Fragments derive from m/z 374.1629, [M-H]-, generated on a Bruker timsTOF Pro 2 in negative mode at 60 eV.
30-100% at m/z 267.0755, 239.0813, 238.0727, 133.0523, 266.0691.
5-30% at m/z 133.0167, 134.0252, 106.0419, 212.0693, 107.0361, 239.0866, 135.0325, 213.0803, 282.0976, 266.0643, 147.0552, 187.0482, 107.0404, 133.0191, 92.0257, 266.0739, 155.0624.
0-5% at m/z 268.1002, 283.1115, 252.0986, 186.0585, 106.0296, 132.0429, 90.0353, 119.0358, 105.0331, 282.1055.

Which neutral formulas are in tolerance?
C12H23FN9O2P (+1.4 ppm), C21H21N5O2 (+1.7 ppm), C14H31Cl2N3O4 (+2.7 ppm), C12H28Cl2FN7O (-3.9 ppm), C11H27FN5O6P (+5.0 ppm); 72 CHNOPSFCl formulas within 10 ppm
Provide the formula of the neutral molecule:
C21H21N5O2
Identify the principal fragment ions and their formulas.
133.0523 C6H5N4-
Elucidated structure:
COc1cc(CNc2cc(C)nc3ncnn23)ccc1OCc1ccccc1
